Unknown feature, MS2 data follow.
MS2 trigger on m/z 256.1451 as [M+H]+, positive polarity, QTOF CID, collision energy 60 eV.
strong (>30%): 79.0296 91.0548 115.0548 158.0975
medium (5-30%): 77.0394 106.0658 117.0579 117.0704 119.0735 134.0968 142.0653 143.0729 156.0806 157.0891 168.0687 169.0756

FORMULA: C15H17N3O
NAME: N-[2-methyl-6-(propan-2-yl)phenyl]pyrazine-2-carboxamide
SMILES: Cc1cccc(C(C)C)c1NC(=O)c1cnccn1
